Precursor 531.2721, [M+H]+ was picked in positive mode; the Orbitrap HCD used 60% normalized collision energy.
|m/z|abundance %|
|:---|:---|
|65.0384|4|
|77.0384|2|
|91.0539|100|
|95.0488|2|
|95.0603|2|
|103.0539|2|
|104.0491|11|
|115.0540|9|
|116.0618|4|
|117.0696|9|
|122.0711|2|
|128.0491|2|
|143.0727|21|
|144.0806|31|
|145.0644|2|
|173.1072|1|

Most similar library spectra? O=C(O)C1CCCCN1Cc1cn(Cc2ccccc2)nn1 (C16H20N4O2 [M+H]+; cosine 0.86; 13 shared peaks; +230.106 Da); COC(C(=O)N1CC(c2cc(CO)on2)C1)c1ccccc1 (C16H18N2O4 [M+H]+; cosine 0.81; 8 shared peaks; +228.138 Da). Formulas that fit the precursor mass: C30H30N10 (-1.3 ppm), C32H33F3N4 (-1.7 ppm), C25H40ClFN4O5 (-4.3 ppm), C29H37ClF2N4O (+4.6 ppm), C29H35ClN8 (-4.7 ppm); 135 CHNOPSFCl formulas within 5 ppm. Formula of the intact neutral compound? C30H30N10. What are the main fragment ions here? 91.0539 C7H7+. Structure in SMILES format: c1ccc(Cn2cc(CN(Cc3cn(Cc4ccccc4)nn3)Cc3cn(Cc4ccccc4)nn3)nn2)cc1.
